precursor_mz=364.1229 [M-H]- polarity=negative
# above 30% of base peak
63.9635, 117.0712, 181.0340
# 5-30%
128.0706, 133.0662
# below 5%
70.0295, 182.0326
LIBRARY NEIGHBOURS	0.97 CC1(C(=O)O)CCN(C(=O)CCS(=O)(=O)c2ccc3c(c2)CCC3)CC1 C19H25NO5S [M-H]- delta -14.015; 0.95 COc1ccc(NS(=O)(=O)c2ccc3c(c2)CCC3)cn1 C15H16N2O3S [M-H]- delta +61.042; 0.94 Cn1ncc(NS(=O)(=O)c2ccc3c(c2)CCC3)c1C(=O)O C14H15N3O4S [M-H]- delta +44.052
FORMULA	C18H23NO5S
FRAGMENTS	181.0340 C9H9O2S-, 117.0712 C9H9-, 63.9635 O2S-
SMILES	O=S(=O)(CCC(=O)N1CCC(C)(C(=O)O)C1)c1ccc2c(c1)CCC2
INSTRUMENT	Bruker timsTOF Pro 2
COLLISION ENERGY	60 eV
CCS	177.8
